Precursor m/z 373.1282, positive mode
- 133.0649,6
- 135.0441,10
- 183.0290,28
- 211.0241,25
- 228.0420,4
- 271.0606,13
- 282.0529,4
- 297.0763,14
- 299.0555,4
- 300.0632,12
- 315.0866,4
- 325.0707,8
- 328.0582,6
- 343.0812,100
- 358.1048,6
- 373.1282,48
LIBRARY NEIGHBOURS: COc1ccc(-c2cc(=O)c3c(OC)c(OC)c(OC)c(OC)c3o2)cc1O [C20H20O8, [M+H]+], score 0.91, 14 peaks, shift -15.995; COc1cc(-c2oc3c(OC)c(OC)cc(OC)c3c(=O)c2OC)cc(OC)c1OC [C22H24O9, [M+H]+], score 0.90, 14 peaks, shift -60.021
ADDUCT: [M+H]+
NEUTRAL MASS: 372.1209
FORMULA: C20H20O7
CLASS: O-methylated flavonoids
NP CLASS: Shikimates and Phenylpropanoids; Flavonoids; Flavones
GROUPS: methoxy; benzene ring
SMILES: c1(OC)c(OC)c(OC)c2c(=O)cc(-c3ccc(OC)cc3)oc2c1OC
NAME: Tangeretin
MAIN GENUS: Citrus
INSTRUMENT: Orbitrap ID-X
COLLISION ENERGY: merged NCE 20/45/60
